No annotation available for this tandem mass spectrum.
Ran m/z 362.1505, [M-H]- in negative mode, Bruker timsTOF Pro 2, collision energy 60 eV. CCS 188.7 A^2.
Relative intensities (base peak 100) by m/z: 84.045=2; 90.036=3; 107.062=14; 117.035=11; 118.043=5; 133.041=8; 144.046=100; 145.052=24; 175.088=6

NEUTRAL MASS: 363.1583
PRECURSOR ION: C21H20N3O3-
FORMULA: C21H21N3O3
GROUPS: amide; methoxy; benzene ring; indole
SMILES: COc1ccc2[nH]cc(CC(=O)Nc3cccc(NC(=O)C4CC4)c3)c2c1
